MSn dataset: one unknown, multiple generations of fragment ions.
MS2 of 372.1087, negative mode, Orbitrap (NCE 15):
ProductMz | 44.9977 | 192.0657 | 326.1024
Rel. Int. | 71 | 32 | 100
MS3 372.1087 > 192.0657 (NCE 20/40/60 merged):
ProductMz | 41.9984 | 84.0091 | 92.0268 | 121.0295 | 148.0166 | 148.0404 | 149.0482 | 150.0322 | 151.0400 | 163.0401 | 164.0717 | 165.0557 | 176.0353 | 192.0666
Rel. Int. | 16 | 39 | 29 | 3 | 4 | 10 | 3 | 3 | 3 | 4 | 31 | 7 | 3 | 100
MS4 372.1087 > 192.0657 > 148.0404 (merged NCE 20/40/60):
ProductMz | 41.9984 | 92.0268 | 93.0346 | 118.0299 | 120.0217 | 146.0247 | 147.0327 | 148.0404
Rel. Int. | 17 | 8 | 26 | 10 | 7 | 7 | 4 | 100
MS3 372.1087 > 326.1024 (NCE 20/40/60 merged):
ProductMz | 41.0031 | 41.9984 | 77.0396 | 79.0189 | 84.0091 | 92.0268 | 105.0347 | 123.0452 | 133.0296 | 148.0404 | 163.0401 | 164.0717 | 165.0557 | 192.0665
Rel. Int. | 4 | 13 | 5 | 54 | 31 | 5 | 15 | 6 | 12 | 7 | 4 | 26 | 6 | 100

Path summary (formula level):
C19H18NO7- -(C9H8O4)-> C10H10NO3- -(C2H4O)-> C8H6NO2-
C19H18NO7- -(CH2O2)-> C18H16NO5-
Adduct: [M+HCOO]-
Formula: C18H17NO5
Smiles: COc1cccc(C(=O)NCC(O)c2ccc(-c3ccco3)o2)c1
